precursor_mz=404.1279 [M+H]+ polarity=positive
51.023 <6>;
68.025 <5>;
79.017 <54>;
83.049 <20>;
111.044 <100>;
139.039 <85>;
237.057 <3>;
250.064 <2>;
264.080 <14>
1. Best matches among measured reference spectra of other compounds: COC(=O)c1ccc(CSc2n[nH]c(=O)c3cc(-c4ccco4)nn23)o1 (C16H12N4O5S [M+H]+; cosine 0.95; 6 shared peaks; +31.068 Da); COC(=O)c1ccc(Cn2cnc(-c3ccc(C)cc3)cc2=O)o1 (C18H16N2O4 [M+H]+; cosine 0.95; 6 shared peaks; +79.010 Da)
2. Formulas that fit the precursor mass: C19H21N3O5S (+1.1 ppm), C21H18N5O2P (+2.0 ppm), C11H25N5O7S2 (+2.7 ppm), C13H24Cl2FN5O4 (+4.2 ppm); 76 CHNOPSFCl formulas within 5 ppm
3. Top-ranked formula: C19H21N3O5S
4. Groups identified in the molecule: ester; methoxy; thioether; pyridine; furan; pyrimidine
5. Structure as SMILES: CCCc1cnc2c(c1SCc1ccc(C(=O)OC)o1)c(=O)n(C)c(=O)n2C
6. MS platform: Orbitrap ID-X
7. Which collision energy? NCE 60
